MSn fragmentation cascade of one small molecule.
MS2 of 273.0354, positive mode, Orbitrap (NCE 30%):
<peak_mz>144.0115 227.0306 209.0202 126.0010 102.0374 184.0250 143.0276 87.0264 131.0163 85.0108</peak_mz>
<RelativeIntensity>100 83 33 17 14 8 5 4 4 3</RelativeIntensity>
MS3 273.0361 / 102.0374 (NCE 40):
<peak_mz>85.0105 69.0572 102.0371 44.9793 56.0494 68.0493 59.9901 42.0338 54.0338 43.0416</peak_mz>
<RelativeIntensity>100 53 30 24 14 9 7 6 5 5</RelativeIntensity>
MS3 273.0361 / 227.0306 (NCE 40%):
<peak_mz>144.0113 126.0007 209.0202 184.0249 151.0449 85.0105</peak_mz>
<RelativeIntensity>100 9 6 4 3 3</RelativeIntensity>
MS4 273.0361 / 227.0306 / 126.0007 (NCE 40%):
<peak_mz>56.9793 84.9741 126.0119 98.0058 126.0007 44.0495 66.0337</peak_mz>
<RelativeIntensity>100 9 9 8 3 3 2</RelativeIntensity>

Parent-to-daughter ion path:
C10H13N2O3S2+, minus C6H5NO3S gives C4H8NS+
C10H13N2O3S2+, minus CH2O2 gives C9H11N2OS2+, minus C4H7NS gives C5H4NOS+
{"adduct": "[M+H]+", "formula": "C10H12N2O3S2", "smiles": "O=C(NC1(C(=O)O)CCSC1)c1csc(C)n1"}
